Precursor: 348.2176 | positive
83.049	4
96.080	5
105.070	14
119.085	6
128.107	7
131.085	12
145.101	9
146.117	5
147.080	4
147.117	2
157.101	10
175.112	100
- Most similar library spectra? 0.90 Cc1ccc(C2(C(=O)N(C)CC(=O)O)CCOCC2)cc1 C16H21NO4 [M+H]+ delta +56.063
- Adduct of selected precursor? [M+H]+
- Which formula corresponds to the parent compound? C20H29NO4
- Enter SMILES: COCC1(O)CCN(C(=O)C2(c3ccc(C)cc3)CCOCC2)CC1
- Instrument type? Orbitrap ID-X
- Collision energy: 30% (normalized)
